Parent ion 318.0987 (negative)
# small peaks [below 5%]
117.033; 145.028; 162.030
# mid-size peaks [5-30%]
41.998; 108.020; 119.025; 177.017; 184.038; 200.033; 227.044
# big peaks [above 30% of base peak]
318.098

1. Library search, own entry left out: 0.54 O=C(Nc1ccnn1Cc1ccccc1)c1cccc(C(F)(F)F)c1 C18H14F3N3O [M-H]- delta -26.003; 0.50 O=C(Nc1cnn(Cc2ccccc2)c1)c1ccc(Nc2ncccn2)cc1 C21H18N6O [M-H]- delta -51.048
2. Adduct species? [M-H]-
3. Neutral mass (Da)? 319.1069
4. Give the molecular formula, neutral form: C17H13N5O2
5. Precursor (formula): C17H12N5O2-
6. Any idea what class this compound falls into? Organic oxygen compounds > Organooxygen compounds > Ethers
7. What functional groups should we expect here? benzene ring; pyridine; pyrazole; pyrimidine
8. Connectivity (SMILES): O=c1nc(Oc2cnn(Cc3ccccc3)c2)[nH]c2cnccc12
9. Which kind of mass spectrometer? Orbitrap ID-X
10. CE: NCE 20/45/60 merged
